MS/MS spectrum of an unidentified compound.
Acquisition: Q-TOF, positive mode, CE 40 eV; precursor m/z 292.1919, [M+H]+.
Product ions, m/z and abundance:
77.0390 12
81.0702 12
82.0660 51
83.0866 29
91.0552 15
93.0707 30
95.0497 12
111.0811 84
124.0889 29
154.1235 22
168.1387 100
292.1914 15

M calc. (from [M+H]+): 292.1919 - 1.0073 = 291.1846 Da
Mass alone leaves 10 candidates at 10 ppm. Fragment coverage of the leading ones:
C10H25N7OS +1.7 ppm, 93%
C17H25NO3 +4.1 ppm, 100%
C11H26N5O2P +7.6 ppm, 93%
C12H23F2N5O -8.4 ppm, 97%
C10H22FN7O2 +9.3 ppm, 97%
The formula C17H25NO3 best accounts for the observed fragments, at +4.1 ppm and RDBE 6.
Fragment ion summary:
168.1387 C10H18NO+, loss of C7H8O2
154.1235 C9H16NO+, loss of C8H10O2
124.0889 C8H12O+, loss of C9H14NO2
111.0811 C7H11O+, loss of C10H15NO2
93.0707 C7H9+, loss of C10H17NO3
83.0866 C6H11+, loss of C11H15NO3
82.0660 C5H8N+, loss of C12H18O3
So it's COc1ccccc1OCCN1CCC2(CCCOC2)C1, which fits C17H25NO3.
